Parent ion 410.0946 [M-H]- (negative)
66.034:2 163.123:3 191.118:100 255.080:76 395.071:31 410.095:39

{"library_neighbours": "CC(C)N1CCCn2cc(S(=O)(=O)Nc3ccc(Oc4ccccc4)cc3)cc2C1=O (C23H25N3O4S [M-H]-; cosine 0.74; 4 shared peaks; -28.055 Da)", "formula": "C18H22ClN3O4S", "fragments": "395.071 C17H18ClN3O4S-; 191.118 C11H15N2O-", "neutral_losses": "CH3 (a methyl radical) to 395.071", "rdbe": "9", "smiles": "COc1ccc(NS(=O)(=O)c2cc3n(c2)CCCN(C(C)C)C3=O)cc1Cl", "name": "N-(3-CHLORO-4-METHOXYPHENYL)-1-OXO-2-(PROPAN-2-YL)-1H,2H,3H,4H,5H-PYRROLO[1,2-A][1,4]DIAZEPINE-8-SULFONAMIDE", "instrument": "Orbitrap ID-X", "collision_energy": "stepped or merged NCE 20/45/60"}
